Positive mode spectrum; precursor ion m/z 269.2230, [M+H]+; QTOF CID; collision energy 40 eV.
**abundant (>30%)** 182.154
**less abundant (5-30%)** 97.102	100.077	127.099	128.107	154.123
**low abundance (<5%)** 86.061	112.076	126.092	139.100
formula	C15H28N2O2
smiles	CC(CN1CCOCC1)NC(=O)C(C)(C)C1CCC1
